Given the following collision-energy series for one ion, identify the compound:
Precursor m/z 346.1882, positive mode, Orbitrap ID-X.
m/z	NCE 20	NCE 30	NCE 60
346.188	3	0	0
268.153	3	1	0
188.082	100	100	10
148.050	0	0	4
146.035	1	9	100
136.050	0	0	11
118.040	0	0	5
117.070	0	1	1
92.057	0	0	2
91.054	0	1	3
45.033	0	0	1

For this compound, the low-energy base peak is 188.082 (C10H10N3O+) and the high-energy base peak is 146.035 (C7H4N3O+).
1. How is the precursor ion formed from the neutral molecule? [M+H]+
2. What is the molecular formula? C17H23N5O3
3. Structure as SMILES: COCC(=O)N1CCN(C(=O)c2cnc3c(cnn3C(C)C)c2)CC1
